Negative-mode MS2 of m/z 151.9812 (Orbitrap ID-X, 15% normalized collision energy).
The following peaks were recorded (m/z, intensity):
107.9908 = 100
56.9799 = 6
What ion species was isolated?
[M-H]-
Which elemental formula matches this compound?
C6H3NO2S
Elemental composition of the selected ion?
C6H2NO2S-
Main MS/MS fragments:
107.9908 C5H2NS-
Identify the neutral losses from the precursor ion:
CO2 (carbon dioxide) to 107.9908
Class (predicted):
Thiophene carboxylic acids and derivatives
Structure, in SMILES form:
N#Cc1ccc(C(=O)O)s1
Known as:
5-cyanothiophene-2-carboxylic acid
